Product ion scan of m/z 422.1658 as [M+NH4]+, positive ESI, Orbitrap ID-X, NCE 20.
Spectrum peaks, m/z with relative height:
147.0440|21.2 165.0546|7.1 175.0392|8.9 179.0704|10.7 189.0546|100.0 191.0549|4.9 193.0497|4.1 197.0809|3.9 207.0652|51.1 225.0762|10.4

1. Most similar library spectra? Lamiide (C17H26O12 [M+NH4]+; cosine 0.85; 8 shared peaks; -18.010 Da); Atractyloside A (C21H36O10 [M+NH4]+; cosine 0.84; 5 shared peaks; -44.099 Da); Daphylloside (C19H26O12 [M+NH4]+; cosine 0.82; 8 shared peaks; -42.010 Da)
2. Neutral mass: 404.1319
3. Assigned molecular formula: C17H24O11
4. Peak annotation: 207.0652 C11H11O4+, 189.0546 C11H9O3+, 147.0440 C9H7O2+
5. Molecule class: Terpene glycosides
6. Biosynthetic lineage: Terpenoids / Monoterpenoids
7. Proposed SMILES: COC(=O)C1=COC(OC2OC(CO)C(O)C(O)C2O)C2C(CO)=CCC12O
8. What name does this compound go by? Theviridoside
9. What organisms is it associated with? Thevetia peruviana, Recordia reitzii and others
